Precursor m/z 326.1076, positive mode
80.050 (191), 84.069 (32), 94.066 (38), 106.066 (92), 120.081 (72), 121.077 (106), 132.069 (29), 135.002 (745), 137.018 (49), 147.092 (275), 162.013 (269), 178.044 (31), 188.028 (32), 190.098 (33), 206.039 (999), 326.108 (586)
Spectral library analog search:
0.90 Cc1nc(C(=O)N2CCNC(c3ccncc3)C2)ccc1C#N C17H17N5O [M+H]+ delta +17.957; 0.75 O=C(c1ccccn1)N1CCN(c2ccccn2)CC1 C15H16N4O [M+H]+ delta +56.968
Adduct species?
[M+H]+
Neutral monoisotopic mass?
325.0997
Formulas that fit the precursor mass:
C16H15N5OS (+1.8 ppm), C13H13F2N5O3 (+5.2 ppm), C11H15F4N5S (+5.8 ppm), C13H21F2NO2S2 (+6.6 ppm), C18H13F2N3O (-7.2 ppm); 59 CHNOPSFCl formulas within 10 ppm
Formula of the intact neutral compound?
C16H15N5OS
Give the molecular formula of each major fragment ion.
206.039 C9H8N3OS+, 147.092 C9H11N2+, 135.002 C6H3N2S+
Which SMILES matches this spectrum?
O=C(c1ncnc2ccsc12)N1CCNC(c2ccncc2)C1
Instrument:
Bruker timsTOF Pro 2
Which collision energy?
stepped 20/40/60 eV
CCS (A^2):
177.7
